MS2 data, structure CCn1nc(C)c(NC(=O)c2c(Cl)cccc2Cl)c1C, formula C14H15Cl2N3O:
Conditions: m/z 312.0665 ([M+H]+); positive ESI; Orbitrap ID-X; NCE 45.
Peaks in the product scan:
peak_mz I(rel)
70.0650 0.02
82.0650 0.02
95.0603 0.25
110.0712 0.03
113.0709 0.03
123.0916 0.54
138.1026 0.04
139.1104 0.03
172.9557 1.00
189.9821 0.05
266.0250 0.08
284.0357 0.17
294.0565 0.08
312.0669 0.24
